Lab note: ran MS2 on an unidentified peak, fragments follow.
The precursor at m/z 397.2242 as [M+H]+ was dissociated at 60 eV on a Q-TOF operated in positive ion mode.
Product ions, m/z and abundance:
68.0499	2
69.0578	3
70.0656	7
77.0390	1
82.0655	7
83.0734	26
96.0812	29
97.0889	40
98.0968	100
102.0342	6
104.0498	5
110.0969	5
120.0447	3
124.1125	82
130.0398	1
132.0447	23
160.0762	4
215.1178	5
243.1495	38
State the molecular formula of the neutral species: C22H28N4O3
Deduced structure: N#Cc1cccc(OCCCN2CCCCC2c2nnc(C3CCOCC3)o2)c1
